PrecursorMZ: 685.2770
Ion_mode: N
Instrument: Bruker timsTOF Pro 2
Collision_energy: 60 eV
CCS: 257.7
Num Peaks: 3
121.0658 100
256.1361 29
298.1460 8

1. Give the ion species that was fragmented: [2M-H]-
2. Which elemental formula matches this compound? C19H21NO5
3. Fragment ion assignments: 298.1460 C18H20NO3-; 256.1361 C16H18NO2-; 121.0658 C8H9O-
4. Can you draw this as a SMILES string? Cc1cccc(C)c1OC1CCN(C(=O)c2ccc(C(=O)O)o2)CC1
